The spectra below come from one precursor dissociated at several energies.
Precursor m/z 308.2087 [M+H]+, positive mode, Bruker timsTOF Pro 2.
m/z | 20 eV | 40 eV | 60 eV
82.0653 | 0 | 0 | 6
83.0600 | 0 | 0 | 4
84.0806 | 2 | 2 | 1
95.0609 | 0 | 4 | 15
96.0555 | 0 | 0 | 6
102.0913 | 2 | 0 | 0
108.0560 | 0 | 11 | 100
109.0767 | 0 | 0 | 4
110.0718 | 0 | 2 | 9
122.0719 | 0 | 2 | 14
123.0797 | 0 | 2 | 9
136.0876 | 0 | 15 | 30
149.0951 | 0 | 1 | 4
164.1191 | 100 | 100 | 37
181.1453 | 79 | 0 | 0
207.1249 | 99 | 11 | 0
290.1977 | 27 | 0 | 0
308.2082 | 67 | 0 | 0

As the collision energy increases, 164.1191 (C9H14N3+) gives way to 108.0560 (C5H6N3+) as the dominant ion.
fragments	290.1977 C15H24N5O+; 207.1249 C10H15N4O+; 181.1453 C9H17N4+; 164.1191 C9H14N3+; 136.0876 C7H10N3+; 122.0719 C6H8N3+; 108.0560 C5H6N3+; 95.0609 C5H7N2+
formula	C15H25N5O2
smiles	Cn1cc(N2CCCC(NC(=O)NCC(O)C3CC3)C2)cn1
